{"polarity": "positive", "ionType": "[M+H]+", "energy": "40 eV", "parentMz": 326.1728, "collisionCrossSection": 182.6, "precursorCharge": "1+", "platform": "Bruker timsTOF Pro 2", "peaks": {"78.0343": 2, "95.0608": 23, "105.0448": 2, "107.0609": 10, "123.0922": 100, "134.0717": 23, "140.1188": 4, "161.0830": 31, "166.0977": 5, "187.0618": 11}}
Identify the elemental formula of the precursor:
C16H20N7O+
Which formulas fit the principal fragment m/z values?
161.0830 C8H9N4+, 123.0922 C7H11N2+, 95.0608 C5H7N2+
The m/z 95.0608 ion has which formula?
C5H7N2+
Top-ranked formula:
C16H19N7O
Translate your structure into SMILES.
Cc1cc(CC(C)NC(=O)Nc2cnn(-c3ccccn3)c2)n[nH]1
